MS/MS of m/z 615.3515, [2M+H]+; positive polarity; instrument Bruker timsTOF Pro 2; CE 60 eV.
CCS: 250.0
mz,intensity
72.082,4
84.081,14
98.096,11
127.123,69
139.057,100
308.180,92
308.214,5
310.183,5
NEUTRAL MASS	307.1718
FRAGMENTS	308.180 C16H26N3OS+, 139.057 C8H11S+, 127.123 C7H15N2+, 98.096 C6H12N+, 84.081 C5H10N+
DIAGNOSTIC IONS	84.081 = tetrahydropyridinium (piperidine type)
FORMULA	C16H25N3OS
RDBE	6
SMILES	C(=O)(NC(C)c1cc(C)sc1C)N1CCN2CCC1CC2
